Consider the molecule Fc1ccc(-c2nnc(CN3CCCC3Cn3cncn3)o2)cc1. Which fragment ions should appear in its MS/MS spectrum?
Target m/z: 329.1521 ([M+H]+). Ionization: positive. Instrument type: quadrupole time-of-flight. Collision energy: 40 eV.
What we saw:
  96.045 [2]
  96.081 [100] (C6H10N+)
  123.024 [3]
  139.087 [25]
  165.114 [27] (C8H13N4+)
  260.119 [2] (C14H15FN3O+)
